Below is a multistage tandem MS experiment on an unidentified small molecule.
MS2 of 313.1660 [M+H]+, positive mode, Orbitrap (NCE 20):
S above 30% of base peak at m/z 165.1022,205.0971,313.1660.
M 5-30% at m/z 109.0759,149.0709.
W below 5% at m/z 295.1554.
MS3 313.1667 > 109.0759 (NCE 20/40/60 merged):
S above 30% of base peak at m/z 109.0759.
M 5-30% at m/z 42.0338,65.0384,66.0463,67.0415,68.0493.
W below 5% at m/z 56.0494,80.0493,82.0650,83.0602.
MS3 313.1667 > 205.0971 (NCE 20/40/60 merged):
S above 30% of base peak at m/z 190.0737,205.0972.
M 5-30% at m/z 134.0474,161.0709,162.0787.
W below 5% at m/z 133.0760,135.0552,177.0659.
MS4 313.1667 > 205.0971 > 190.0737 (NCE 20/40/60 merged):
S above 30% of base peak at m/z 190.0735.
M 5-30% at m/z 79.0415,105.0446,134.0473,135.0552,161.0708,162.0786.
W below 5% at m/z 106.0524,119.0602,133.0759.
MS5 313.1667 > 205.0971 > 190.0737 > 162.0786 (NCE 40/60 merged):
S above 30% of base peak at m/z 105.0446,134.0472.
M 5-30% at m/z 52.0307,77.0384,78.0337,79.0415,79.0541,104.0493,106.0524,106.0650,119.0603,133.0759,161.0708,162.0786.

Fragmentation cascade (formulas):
C17H21N4O2+ -(C11H12N2O2)-> C6H9N2+
C17H21N4O2+ -(C6H8N2)-> C11H13N2O2+ -(CH3)-> C10H10N2O2+ -(CO)-> C9H10N2O+
Candidate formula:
C17H20N4O2
Any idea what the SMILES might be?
COc1cnc2c(c1)CCCN2C(=O)C1CC1c1ccnn1C
